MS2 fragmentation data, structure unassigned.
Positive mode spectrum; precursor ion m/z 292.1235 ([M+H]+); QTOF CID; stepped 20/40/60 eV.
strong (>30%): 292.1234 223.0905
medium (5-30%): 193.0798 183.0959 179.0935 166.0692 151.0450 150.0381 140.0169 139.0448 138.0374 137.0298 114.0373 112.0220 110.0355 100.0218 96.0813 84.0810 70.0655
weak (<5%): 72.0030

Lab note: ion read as [M+H]+, so M = 292.1235 - 1.0073 = 291.1162 Da.
26 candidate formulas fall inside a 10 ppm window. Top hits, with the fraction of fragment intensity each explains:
C10H18FN5O2S -1.0 ppm, 100%
C11H22N3O2PS -2.8 ppm, 100%
C13H17N5OS +2.9 ppm, 100%
C8H17F4N5S +7.4 ppm, 71%
C10H21N5OS2 -8.7 ppm, 70%
Candidate C13H17N5OS preferred (+2.9 ppm, RDBE 8); candidates such as C10H18FN5O2S achieve the same coverage only with more heteroatom kinds.
Assigned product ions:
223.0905 C11H15N2OS+, loss of C2H3N3
179.0935 C8H11N4O+, loss of C5H7NS
166.0692 C9H12NS+, loss of C4H6N4O
138.0374 C7H8NS+, loss of C6H10N4O
137.0298 C7H7NS+, loss of C6H11N4O
112.0220 C5H6NS+, loss of C8H12N4O
110.0355 C4H4N3O+, loss of C9H14N2S
100.0218 C4H6NS+, loss of C9H12N4O
84.0810 C5H10N+, loss of C8H8N4OS; tetrahydropyridinium (piperidine type)
Formula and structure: C13H17N5OS; Cc1csc(C2CCCCN2C(=O)Cn2cncn2)n1
